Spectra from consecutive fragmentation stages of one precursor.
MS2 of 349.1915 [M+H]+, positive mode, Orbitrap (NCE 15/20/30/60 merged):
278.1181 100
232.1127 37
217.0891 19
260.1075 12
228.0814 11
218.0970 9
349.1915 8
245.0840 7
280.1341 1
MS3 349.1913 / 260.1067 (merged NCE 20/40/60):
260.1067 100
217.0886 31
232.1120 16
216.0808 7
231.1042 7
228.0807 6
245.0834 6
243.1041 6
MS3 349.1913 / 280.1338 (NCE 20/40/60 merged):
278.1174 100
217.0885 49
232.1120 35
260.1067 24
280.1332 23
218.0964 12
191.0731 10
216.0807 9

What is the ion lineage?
C22H25N2O2+, minus C4H11NO gives C18H14NO+
C22H25N2O2+, minus C4H7N gives C18H18NO2+
1. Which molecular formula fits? C22H24N2O2
2. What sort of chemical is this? Benzene and substituted derivatives / Styrenes
3. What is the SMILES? Cc1ccc(C(=CCN2CCCC2)c2cccc(C=CC(=O)O)n2)cc1
4. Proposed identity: Acrivastine
